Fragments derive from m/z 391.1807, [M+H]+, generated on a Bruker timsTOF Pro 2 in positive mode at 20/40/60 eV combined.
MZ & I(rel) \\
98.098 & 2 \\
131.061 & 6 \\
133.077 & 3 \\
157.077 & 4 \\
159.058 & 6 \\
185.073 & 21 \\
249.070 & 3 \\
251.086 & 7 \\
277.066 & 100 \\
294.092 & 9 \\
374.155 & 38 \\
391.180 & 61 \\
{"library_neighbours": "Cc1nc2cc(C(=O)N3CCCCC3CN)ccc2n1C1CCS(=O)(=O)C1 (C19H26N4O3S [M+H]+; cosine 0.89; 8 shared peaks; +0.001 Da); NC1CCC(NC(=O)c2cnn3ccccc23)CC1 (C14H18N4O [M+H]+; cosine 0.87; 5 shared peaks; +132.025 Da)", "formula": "C19H26N4O3S", "fragments": "374.155 C19H24N3O3S+; 294.092 C13H16N3O3S+; 277.066 C13H13N2O3S+; 251.086 C12H15N2O2S+; 131.061 C8H7N2+", "smiles": "Cc1nc2cc(C(=O)NC3CCCCC3N)ccc2n1C1CCS(=O)(=O)C1"}
